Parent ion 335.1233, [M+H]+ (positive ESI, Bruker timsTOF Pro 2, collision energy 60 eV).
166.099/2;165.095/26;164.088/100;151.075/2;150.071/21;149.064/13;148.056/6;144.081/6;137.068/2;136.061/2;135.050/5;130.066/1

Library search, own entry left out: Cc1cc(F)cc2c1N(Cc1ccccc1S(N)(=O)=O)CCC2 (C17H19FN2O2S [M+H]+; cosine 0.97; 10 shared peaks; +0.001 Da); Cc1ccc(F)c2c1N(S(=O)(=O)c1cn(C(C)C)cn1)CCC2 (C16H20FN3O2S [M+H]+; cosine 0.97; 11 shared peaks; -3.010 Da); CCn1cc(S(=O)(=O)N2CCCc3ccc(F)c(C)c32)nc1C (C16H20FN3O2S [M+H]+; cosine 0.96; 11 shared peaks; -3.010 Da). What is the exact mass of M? 334.1151. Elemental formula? C17H19FN2O2S. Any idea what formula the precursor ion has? C17H20FN2O2S+. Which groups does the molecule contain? aniline nitrogen; sulfonamide; benzene ring; aryl fluoride. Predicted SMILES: c1(CN2CCCc3cc(C)cc(F)c32)ccccc1S(N)(=O)=O. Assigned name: 2-[(8-fluoro-6-methyl-1,2,3,4-tetrahydroquinolin-1-yl)methyl]benzene-1-sulfonamide.
